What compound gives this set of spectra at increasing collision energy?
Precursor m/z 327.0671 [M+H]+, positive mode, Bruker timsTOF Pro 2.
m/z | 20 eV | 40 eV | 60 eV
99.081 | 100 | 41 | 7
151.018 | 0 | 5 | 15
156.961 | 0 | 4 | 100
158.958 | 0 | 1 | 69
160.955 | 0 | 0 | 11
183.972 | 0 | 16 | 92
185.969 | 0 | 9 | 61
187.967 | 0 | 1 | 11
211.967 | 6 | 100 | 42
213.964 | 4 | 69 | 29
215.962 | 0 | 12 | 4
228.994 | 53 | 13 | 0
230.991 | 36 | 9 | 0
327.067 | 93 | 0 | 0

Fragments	228.994 C9H7Cl2N2O+; 211.967 C9H4Cl2NO+; 183.972 C8H4Cl2N+; 99.081 C6H11O+
Formula	C15H16Cl2N2O2
Smiles	CC1(NC(=O)c2[nH]c3ccc(Cl)cc3c2Cl)CCCOC1
